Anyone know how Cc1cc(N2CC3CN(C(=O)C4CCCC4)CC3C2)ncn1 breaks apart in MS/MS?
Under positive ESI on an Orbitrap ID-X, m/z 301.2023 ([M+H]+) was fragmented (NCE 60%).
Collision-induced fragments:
m/z 41.0384|62 = C3H5+ / 44.0493|94 = C2H6N+ / 69.0695|999 = C5H9+ / 95.0600|181 = C5H7N2+ / 96.0804|26 = C6H10N+ / 111.0913|27 = C6H11N2+ / 122.0708|28 = C6H8N3+ / 160.0867|24 = C9H10N3+ / 162.1023|55 = C9H12N3+ / 170.0838|21 = C11H10N2+ / 185.1067|25 / 205.1447|678 = C11H17N4+ / 229.1338|62 / 301.2027|24 = C17H25N4O+
